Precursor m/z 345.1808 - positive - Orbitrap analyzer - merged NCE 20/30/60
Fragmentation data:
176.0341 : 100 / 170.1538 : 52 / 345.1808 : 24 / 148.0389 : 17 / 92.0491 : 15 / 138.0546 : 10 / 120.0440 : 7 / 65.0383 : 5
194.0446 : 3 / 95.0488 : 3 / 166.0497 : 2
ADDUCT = [M+H]+
PRECURSOR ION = C19H25N2O4+
FORMULA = C19H24N2O4
SMILES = O=C1COc2cccc(C(=O)N3CCCC(C4CCOCC4)C3)c2N1
